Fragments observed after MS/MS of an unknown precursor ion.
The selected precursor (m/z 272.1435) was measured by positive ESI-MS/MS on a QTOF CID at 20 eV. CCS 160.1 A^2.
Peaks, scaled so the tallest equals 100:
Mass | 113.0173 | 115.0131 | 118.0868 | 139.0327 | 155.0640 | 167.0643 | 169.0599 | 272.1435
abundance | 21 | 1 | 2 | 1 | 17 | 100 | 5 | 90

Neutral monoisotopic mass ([M+H]+): 272.1435 - 1.0073 = 271.1362 Da
Note: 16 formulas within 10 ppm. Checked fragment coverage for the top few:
C12H21N3O2S +2.9 ppm, 96%
C11H23ClFNO3 +4.3 ppm, 96%
C9H20ClF2N5 -4.8 ppm, 3%
C10H23FNO4P +5.0 ppm, 81%
C8H21N3O7 -6.4 ppm, 1%
Candidate C12H21N3O2S preferred (+2.9 ppm, RDBE 4); candidates such as C11H23ClFNO3 achieve the same coverage only with more heteroatom kinds.
Interpretation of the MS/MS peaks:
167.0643 C8H11N2S+, loss of C4H11NO2
155.0640 C7H11N2S+, loss of C5H11NO2
113.0173 C4H5N2S+, loss of C8H17NO2
Portions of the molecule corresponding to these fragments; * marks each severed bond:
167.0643 *C1CCN(c2nccs2)CC1
155.0640 *CCN(CC*)c1nccs1
Our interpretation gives (2R)-1-methoxy-3-{[1-(1,3-thiazol-2-yl)piperidin-4-yl]amino}propan-2-ol (C12H21N3O2S): COCC(O)CNC1CCN(c2nccs2)CC1
